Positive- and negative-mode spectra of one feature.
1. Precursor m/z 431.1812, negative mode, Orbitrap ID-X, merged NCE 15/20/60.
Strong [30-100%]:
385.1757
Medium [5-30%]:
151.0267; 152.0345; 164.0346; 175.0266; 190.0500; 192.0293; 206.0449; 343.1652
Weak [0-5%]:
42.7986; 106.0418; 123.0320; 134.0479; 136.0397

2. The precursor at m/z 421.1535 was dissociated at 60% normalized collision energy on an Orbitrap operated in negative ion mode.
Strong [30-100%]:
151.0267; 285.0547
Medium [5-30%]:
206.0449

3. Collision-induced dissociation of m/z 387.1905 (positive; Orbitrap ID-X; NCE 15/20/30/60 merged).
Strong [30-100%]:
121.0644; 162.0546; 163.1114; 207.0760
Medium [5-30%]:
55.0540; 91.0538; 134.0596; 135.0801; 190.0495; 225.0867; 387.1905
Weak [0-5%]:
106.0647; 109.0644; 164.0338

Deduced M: 386.1830 from 431.1812 as [M+HCOO]-, 386.1841 from 421.1535 as [M+Cl]-, 386.1832 from 387.1905 as [M+H]+.
Formula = C21H26N2O5
Fragments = from the [M+H]+ precursor, 225.0867 C10H13N2O4+; 207.0760 C10H11N2O3+; 163.1114 C11H15O+; 162.0546 C9H8NO2+; 121.0644 C8H9O+
Name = Olodaterol
Smiles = COc1ccc(CC(C)(C)NCC(O)c2cc(O)cc3c2OCC(=O)N3)cc1
